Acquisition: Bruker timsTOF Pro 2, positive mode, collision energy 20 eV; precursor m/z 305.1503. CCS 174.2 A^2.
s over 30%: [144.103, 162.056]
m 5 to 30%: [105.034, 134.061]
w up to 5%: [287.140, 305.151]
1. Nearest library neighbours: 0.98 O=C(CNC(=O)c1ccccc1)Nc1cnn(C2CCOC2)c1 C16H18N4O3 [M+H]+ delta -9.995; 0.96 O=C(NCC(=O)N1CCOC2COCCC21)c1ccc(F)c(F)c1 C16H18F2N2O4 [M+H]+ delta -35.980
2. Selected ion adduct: [M+H]+
3. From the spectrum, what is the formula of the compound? C16H20N2O4
4. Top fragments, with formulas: 162.056 C9H8NO2+, 144.103 C7H14NO2+, 105.034 C7H5O+
5. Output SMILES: O=C(NCC(=O)N1CCOC2COCCC21)c1ccccc1
